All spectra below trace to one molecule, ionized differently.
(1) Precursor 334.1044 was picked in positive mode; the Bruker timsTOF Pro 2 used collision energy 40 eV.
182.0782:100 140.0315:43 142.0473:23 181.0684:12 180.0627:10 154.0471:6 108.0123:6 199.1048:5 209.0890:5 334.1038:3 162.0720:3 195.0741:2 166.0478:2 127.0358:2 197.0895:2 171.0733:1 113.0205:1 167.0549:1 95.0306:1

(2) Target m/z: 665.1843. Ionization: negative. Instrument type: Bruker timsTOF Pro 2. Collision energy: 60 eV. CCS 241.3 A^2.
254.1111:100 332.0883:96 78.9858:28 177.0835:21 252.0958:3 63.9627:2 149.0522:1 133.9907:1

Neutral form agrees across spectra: 333.0971 from 334.1044 as [M+H]+, 333.0958 from 665.1843 as [2M-H]-.
Q: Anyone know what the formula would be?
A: C13H17F2N3O3S
Q: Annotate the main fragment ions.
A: from the [2M-H]- precursor, 254.1111 C12H14F2N3O-, 177.0835 C10H10FN2-, 78.9858 CH3O2S-
Q: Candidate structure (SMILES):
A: CS(=O)(=O)NCC(=O)NC1CCN(c2ccc(F)cc2F)C1
